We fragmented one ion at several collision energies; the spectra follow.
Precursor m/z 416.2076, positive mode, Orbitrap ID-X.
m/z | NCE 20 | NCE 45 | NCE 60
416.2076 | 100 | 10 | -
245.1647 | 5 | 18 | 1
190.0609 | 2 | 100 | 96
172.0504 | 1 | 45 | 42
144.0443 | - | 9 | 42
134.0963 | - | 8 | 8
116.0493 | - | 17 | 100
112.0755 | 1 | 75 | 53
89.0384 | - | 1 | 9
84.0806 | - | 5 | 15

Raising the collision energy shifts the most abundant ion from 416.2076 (C24H26N5O2+) to 116.0493 (C8H6N+).
Adduct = [M+H]+
Fragments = 245.1647 C15H21N2O+, 172.0504 C9H6N3O+, 144.0443 C9H6NO+, 116.0493 C8H6N+, 112.0755 C6H10NO+, 84.0806 C5H10N+
Formula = C24H25N5O2
Smiles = CC1Cc2ccccc2N1C(=O)C1CCN(C(=O)c2cc(-c3ccncc3)n[nH]2)CC1
Name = 2-METHYL-1-{1-[5-(PYRIDIN-4-YL)-1H-PYRAZOLE-3-CARBONYL]PIPERIDINE-4-CARBONYL}-2,3-DIHYDRO-1H-INDOLE
